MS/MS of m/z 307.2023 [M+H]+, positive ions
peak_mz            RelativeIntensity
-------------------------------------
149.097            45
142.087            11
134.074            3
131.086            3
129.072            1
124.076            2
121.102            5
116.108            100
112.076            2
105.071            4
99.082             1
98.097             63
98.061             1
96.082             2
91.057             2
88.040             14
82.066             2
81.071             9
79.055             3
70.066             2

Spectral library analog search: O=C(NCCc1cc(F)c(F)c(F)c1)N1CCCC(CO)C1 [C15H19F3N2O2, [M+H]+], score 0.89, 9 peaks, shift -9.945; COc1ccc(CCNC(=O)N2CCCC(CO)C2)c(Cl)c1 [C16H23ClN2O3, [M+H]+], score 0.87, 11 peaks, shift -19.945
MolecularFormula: C17H26N2O3
Product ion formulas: 149.097 C10H13O+; 142.087 C7H12NO2+; 116.108 C6H14NO+; 98.097 C6H12N+; 81.071 C6H9+
Annotated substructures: phenol, alcohol, urea, benzene ring, piperidine
Best-matching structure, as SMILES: Cc1cc(CCNC(=O)N2CCCC(CO)C2)cc(C)c1O
Putative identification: N-[2-(4-hydroxy-3,5-dimethylphenyl)ethyl]-3-(hydroxymethyl)piperidine-1-carboxamide
Which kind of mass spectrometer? Bruker timsTOF Pro 2
Collision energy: 40 eV
CCS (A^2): 169.0
